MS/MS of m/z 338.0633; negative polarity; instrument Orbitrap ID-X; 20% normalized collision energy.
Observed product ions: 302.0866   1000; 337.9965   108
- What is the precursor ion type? [M+Cl]-
- Candidate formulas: C13H18FNO4S (-0.5 ppm), C14H19F2NS2 (+4.0 ppm), C7H22N5O2PS2 (-4.5 ppm); 19 CHNOPSFCl formulas within 5 ppm
- Give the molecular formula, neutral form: C13H18FNO4S
- Which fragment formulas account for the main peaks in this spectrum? 302.0866 C13H17FNO4S-
- Canonical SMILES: COc1ccc(F)cc1S(=O)(=O)NCC1(O)CCCC1
